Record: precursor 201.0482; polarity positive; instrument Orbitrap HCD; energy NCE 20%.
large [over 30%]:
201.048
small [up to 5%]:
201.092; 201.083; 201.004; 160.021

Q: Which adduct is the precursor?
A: [M+H]+
Q: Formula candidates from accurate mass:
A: C5H7F3N2O3 (+0.2 ppm), C11H8N2S (+0.5 ppm), C6H11F2O3P (-2.3 ppm), C10H10ClFO (+2.5 ppm), C7H11ClF2O2 (-3.2 ppm); 6 CHNOPSFCl formulas within 5 ppm
Q: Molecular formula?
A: C11H8N2S
Q: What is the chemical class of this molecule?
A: Thiazoles
Q: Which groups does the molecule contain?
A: pyridine; thiazole; alkyne
Q: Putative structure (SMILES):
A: c1ncccc1C#Cc1csc(C)n1
Q: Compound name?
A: MTEP
